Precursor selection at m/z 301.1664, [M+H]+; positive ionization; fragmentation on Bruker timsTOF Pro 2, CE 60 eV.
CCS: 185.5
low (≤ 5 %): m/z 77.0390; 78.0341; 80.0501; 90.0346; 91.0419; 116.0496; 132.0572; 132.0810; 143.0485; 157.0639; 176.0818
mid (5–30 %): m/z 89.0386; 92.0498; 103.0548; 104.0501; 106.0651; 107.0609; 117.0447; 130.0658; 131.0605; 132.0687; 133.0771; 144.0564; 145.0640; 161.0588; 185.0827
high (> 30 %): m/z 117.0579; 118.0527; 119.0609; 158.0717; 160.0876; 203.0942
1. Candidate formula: C16H20N4O2
2. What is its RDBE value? 9
3. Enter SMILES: n1cc(C(=O)NC2CCC(O)CC2)cc(-c2cnn(C)c2)c1
4. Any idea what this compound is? 5-(1-methyl-1H-pyrazol-4-yl)-N-[(1r,4r)-4-hydroxycyclohexyl]pyridine-3-carboxamide
